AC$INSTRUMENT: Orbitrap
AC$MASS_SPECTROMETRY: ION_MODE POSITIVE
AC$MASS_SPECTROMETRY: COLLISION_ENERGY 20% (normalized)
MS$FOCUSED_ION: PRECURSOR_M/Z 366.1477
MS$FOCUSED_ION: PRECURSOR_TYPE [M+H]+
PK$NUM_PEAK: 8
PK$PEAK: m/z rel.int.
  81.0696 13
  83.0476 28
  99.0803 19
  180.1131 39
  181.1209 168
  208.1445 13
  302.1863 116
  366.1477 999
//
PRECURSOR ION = C17H24N3O4S+
FORMULA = C17H23N3O4S
RDBE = 8
SMILES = c1cccc(OCCS(=O)(=O)Nc2cnn(CC3CCCCO3)c2)c1
